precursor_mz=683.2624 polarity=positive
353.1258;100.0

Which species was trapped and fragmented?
[2M+Na]+
Based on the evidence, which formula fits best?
C21H18N2O2
The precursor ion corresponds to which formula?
C42H36N4NaO4+
MS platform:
Bruker timsTOF Pro 2
Which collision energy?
40 eV
Collision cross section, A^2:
244.1
